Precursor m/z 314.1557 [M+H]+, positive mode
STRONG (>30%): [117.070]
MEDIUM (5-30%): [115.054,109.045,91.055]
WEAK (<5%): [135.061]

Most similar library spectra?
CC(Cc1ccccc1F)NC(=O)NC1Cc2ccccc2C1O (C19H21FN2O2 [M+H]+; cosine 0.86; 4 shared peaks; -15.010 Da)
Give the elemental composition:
C19H20FNO2
Exercise: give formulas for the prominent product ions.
117.070 C9H9+; 115.054 C9H7+; 109.045 C7H6F+; 91.055 C7H7+
Structure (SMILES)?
O=C(NC(CO)Cc1ccc(F)cc1)C1(c2ccccc2)CC1
Compound:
N-[1-(4-fluorophenyl)-3-hydroxypropan-2-yl]-1-phenylcyclopropane-1-carboxamide
Instrument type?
Bruker timsTOF Pro 2
CE:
40 eV
Collision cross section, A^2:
169.6
